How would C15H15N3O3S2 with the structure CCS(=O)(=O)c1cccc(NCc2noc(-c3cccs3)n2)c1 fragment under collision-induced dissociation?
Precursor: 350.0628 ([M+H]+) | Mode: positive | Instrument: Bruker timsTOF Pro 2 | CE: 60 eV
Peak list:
ions = {76.0318: (6, "C6H4+"), 78.0475: (6, "C6H6+"), 79.0425: 4, 82.9963: (2, "C4H3S+"), 103.0420: (2, "C7H5N+"), 104.0501: (39, "C7H6N+"), 105.0580: (100, "C7H7N+"), 110.9905: (23, "C5H3OS+"), 119.0612: 13, 129.0458: 4, 130.0530: 2, 146.0719: (12, "C8H8N3+"), 170.0278: (18, "C7H8NO2S+"), 198.0596: (4, "C9H12NO2S+")}
CCS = 250.7
